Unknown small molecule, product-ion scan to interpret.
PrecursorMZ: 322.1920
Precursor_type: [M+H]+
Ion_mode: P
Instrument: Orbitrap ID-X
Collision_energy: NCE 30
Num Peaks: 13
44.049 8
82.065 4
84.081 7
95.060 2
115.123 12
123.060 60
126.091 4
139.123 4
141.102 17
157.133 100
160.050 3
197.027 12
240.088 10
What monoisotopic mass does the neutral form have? 321.1853. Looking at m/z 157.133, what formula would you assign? C8H17N2O+. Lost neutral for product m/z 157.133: C9H8FNO. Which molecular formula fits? C17H24FN3O2. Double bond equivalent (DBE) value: 7. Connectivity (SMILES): Cc1cc(CNC(=O)N(C)CC2CCN(C(C)=O)C2)ccc1F.
